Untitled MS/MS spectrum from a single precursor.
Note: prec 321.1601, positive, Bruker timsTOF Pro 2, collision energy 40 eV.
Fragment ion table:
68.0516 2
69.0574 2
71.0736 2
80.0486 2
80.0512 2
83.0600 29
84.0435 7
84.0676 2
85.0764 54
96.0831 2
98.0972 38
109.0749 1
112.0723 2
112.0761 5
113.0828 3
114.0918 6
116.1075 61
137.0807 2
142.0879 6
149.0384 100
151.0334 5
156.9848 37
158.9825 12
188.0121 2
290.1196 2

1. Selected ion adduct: [M+H]+
2. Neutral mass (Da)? 320.1518
3. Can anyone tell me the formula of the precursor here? C12H25N4O4S+
4. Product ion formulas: 116.1075 C6H14NO+, 98.0972 C6H12N+, 85.0764 C4H9N2+, 84.0435 C4H6NO+, 83.0600 C4H7N2+
5. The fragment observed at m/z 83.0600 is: C4H7N2+
6. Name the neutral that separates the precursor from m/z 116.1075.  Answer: C6H11N3O3S
7. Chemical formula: C12H24N4O4S
8. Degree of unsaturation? 3
9. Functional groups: sulfonamide; urea; piperazine; morpholine
10. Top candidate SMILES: O=S(=O)(N1CCN(C(=O)NC)CC1)N1CC(C)OC(C)C1
11. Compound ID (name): 4-[(2,6-dimethylmorpholin-4-yl)sulfonyl]-N-methylpiperazine-1-carboxamide
